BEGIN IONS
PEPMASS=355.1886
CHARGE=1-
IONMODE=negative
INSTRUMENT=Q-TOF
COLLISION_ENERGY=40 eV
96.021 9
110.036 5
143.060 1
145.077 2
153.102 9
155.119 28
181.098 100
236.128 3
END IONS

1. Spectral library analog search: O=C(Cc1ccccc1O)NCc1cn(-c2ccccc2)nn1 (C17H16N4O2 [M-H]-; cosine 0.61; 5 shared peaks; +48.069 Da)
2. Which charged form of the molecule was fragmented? [M-H]-
3. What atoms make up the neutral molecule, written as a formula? C18H24N6O2
4. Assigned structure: O=C(CNC(=O)Nc1cn(Cc2ccccc2)nn1)NC1CCCCC1
